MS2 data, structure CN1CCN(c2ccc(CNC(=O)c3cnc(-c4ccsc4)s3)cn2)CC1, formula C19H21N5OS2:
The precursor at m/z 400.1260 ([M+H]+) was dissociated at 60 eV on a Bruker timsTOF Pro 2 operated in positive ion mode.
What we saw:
> 165.9783 100
> 133.0765 69
> 134.0836 60
> 106.0655 37
> 193.9733 34
> 167.9936 26
> 148.0874 25
> 176.0820 22
Ion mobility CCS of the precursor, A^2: 207.4
